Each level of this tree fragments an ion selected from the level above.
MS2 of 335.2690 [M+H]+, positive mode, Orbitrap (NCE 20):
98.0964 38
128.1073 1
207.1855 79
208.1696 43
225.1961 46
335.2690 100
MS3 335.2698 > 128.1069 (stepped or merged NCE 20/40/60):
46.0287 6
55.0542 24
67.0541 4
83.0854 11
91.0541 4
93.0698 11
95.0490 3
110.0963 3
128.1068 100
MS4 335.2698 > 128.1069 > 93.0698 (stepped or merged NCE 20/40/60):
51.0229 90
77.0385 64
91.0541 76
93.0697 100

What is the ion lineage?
C20H35N2O2+ -(C13H21NO)-> C7H14NO+ -(H5NO)-> C7H9+
- Which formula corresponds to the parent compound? C20H34N2O2
- Structural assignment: C1CCC(C(=O)NC2CCCCC2NC(=O)C2CCCCC2)CC1
